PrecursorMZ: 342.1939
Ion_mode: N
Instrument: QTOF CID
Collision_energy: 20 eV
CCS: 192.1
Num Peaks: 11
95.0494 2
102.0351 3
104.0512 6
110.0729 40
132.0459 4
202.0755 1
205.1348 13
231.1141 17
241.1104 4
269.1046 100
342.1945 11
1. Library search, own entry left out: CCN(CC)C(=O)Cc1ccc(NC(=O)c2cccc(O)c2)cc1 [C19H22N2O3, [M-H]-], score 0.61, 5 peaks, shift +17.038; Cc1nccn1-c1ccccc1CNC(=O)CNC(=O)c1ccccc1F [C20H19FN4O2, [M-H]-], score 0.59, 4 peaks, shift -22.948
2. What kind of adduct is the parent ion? [M-H]-
3. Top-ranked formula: C18H25N5O2
4. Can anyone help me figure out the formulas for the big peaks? 269.1046 C14H13N4O2-, 231.1141 C13H15N2O2-, 110.0729 C5H8N3-
5. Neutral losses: C4H11N (diethylamine) to 269.1046
6. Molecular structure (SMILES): CCN(CC)C(=O)C(NC(=O)Nc1cc(C)nn1C)c1ccccc1
